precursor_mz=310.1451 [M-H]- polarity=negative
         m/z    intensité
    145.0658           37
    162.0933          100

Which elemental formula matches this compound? C19H21NO3
Fragment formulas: 162.0933 C10H12NO-; 145.0658 C10H9O-
Which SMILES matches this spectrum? Cc1ccccc1CCC(=O)NCC(C(=O)O)c1ccccc1
Instrument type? Bruker timsTOF Pro 2
Collision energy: 40 eV
CCS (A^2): 271.4
